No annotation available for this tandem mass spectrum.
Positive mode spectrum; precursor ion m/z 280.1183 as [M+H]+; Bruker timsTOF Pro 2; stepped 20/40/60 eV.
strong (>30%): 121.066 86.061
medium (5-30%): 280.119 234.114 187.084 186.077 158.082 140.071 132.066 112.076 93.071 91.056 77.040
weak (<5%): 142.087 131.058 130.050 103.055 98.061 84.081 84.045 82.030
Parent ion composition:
C14H18NO5+
Top-ranked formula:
C14H17NO5
What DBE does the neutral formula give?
7
SMILES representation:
CC(Oc1ccccc1)C(=O)N1CCOC(C(=O)O)C1
Compound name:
4-(2-phenoxypropanoyl)morpholine-2-carboxylic acid
